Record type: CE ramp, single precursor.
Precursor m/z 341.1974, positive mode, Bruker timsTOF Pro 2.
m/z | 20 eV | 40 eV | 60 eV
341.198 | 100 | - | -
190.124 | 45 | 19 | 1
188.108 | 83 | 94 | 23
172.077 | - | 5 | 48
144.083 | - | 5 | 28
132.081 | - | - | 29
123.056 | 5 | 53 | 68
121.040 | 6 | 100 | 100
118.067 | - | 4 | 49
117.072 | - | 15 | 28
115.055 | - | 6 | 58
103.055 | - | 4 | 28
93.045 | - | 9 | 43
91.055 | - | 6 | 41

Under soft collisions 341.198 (C19H25N4O2+) leads; under hard collisions 121.040 (C6H5N2O+) leads.
Question: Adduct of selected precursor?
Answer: [M+H]+
Question: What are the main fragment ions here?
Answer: 190.124 C12H16NO+; 188.108 C12H14NO+; 172.077 C11H10NO+; 144.083 C10H10N+; 132.081 C9H10N+; 123.056 C6H7N2O+; 121.040 C6H5N2O+; 118.067 C8H8N+
Question: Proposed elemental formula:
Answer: C19H24N4O2
Question: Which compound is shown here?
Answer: N,3-dimethyl-N-{[(2S,3S)-4-methyl-3-phenylmorpholin-2-yl]methyl}pyridazine-4-carboxamide
Question: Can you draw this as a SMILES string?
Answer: Cc1nnccc1C(=O)N(C)CC1OCCN(C)C1c1ccccc1
